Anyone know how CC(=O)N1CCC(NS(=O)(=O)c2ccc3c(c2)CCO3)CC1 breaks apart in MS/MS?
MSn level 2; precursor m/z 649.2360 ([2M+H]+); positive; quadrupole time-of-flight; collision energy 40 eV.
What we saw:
intense [above 30% of base peak]: 325.122 126.092 | moderate [5-30%]: 183.011 283.111 84.081 | faint [below 5%]: 125.107 266.085
